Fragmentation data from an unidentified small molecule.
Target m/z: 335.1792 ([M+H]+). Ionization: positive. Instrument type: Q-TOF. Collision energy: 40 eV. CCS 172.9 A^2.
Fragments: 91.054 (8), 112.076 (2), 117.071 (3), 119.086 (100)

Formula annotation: C18H26N2O2S. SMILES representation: C(SC(C)C(=O)N1CCC(C(N)=O)CC1)c1cc(C)ccc1C.
